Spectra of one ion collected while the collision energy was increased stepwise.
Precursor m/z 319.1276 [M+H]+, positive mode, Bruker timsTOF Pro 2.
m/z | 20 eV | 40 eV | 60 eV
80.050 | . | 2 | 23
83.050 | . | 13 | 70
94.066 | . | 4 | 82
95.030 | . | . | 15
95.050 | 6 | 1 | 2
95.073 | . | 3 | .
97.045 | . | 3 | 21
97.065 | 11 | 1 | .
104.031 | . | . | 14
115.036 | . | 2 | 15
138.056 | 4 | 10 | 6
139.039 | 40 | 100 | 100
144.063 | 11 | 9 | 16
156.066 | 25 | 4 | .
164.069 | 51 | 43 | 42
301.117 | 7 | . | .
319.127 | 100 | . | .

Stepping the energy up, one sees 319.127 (C14H18F3N2O3+) lose its lead to 139.039 (C7H7O3+).
{"fragments": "164.069 C7H9F3N+, 156.066 C7H10NO3+, 139.039 C7H7O3+, 115.036 C6H5F2+, 104.031 C4H4F2N+, 97.065 C6H9O+, 83.050 C5H7O+, 80.050 C5H6N+", "formula": "C14H17F3N2O3", "smiles": "Cc1cc(CO)oc1C(=O)NCC12CNCC1(C(F)(F)F)C2"}
